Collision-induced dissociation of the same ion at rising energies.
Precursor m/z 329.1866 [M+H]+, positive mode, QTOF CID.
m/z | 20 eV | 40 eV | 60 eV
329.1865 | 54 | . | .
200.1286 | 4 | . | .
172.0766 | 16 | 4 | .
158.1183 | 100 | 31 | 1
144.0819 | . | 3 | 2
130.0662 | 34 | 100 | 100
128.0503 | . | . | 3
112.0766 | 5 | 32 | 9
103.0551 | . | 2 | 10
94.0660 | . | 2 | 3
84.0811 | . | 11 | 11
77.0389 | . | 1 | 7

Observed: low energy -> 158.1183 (C8H16NO2+) base peak; high energy -> 130.0662 (C9H8N+) base peak.
Fragments: 172.0766 C11H10NO+, 158.1183 C8H16NO2+, 130.0662 C9H8N+, 112.0766 C6H10NO+, 84.0811 C5H10N+
Formula: C19H24N2O3
Smiles: CCOC(=O)C1CCN(C(=O)CCc2c[nH]c3ccccc23)CC1
